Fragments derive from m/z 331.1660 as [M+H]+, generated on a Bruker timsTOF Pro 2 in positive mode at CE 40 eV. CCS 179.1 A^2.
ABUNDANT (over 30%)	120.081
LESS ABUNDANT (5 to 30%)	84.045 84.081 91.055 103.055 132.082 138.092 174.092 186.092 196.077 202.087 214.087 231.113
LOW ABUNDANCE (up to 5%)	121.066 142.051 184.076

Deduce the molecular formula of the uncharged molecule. C18H22N2O4. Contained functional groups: carboxylic acid; amide; lactam; benzene ring. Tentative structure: O=C(NC(Cc1ccccc1)C(=O)O)C1CC(=O)N(CC2CC2)C1.
